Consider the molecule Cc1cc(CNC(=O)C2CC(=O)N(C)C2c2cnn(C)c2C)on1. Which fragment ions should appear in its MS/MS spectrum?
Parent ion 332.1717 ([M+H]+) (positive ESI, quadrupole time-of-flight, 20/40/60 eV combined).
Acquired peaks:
MZ,height %,annotation
96.045,15,C5H6NO+
98.061,37,C5H8NO+
133.077,25,C8H9N2+
135.092,35,C8H11N2+
138.103,16,C7H12N3+
149.071,10,C8H9N2O+
161.072,38,C9H9N2O+
192.114,41,C10H14N3O+
220.109,100,C11H14N3O2+
236.104,67,C11H14N3O3+
301.131,19,C15H17N4O3+
332.173,14,C16H22N5O3+
